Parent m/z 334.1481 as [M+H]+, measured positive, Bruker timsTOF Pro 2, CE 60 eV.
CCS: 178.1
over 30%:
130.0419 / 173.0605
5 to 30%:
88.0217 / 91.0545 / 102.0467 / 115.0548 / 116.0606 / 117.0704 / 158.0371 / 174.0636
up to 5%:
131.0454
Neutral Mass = 333.1399
Diagnostic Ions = 91.0545 = benzyl/tropylium
Formula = C18H23NO3S
Groups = amide, benzene ring, furan
Smiles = CCc1ccc2occ(C(=O)N3CCS(=O)C(C)(C)CC3)c2c1
